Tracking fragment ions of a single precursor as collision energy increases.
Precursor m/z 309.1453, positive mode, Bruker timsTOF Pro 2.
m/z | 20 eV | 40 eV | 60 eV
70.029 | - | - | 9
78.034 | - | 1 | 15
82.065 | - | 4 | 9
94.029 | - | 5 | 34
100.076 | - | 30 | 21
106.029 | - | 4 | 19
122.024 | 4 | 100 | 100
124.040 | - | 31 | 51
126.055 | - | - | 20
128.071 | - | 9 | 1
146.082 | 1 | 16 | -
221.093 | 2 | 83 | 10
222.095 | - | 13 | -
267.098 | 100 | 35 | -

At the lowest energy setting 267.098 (C12H15N2O5+) is the base peak; at the highest, 122.024 (C6H4NO2+) is.
1. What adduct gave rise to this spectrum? [M+H]+
2. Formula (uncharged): C15H20N2O5
3. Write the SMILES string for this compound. CC(C)Oc1ccc(C(=O)N2CCCC(O)(C(=O)O)C2)cn1
